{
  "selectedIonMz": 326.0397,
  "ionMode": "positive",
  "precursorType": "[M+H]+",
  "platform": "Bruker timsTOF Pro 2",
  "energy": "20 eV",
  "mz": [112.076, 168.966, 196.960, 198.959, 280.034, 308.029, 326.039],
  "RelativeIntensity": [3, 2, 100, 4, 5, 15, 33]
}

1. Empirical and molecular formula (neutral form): C14H16BrNO3
2. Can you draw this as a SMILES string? Cc1ccc(Br)cc1C(=O)N1CCCC(C(=O)O)C1
3. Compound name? 1-(5-bromo-2-methylbenzoyl)piperidine-3-carboxylic acid
